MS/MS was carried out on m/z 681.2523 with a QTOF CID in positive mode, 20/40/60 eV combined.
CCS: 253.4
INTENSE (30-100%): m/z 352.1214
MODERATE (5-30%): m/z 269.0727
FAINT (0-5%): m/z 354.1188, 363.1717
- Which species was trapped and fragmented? [2M+Na]+
- what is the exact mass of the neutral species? 329.1310
- Elemental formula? C16H19N5OS
- For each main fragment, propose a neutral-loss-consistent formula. 352.1214 C16H19N5NaOS+
- Report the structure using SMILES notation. c1cc(C)ccc1N1CCC(SCc2nnnn2C2CC2)C1=O
